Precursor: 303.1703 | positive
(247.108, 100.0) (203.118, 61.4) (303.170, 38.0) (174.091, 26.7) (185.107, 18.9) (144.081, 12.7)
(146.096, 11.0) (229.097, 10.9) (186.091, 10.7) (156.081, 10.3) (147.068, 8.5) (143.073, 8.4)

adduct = [M+H]+
candidate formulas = C17H22N2O3 (-0.1 ppm), C8H24FN6O3P (-0.4 ppm), C9H24ClFN6O2 (-1.0 ppm), C13H26F3O2P (+2.6 ppm), C12H25F3N2OS (-3.1 ppm); 12 CHNOPSFCl formulas within 5 ppm
formula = C17H22N2O3
fragments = 247.108 C13H15N2O3+; 203.118 C12H15N2O+; 174.091 C11H12NO+
smiles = C1c2ncccc2C(=O)C12CCN(C(=O)OC(C)(C)C)CC2
instrument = Orbitrap ID-X, MSn scans merged into one pseudo-MS2
collision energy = NCE 20/30/40/60 merged
